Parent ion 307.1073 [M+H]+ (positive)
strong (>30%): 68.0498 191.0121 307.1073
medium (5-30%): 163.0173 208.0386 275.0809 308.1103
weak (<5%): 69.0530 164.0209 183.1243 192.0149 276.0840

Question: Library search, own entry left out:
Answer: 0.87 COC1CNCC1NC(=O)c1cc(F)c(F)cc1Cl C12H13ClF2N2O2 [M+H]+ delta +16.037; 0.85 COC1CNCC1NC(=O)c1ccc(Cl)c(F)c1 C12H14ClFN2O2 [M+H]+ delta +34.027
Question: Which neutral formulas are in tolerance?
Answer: C13H15ClN6O (+1.4 ppm), C13H14F4N2O2 (+2.9 ppm), C11H19N2O6P (+6.4 ppm); 52 CHNOPSFCl formulas within 10 ppm
Question: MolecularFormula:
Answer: C13H14F4N2O2
Question: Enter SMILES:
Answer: COC1CNCC1NC(=O)c1cccc(C(F)(F)F)c1F
Question: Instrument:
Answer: Bruker timsTOF Pro 2
Question: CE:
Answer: 20/40/60 eV combined
Question: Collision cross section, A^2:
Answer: 167.0
